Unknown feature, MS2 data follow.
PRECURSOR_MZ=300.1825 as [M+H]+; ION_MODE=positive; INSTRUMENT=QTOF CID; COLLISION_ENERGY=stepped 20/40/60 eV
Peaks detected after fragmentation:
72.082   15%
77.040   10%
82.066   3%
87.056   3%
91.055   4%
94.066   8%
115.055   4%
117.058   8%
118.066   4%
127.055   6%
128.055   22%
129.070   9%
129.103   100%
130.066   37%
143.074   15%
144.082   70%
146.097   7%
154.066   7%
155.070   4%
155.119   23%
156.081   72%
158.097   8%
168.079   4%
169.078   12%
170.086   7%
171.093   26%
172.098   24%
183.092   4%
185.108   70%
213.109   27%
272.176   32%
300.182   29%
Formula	C16H21N5O
Smiles	CC(C)NC(=O)CN1CCc2c(nnn2-c2ccccc2)C1
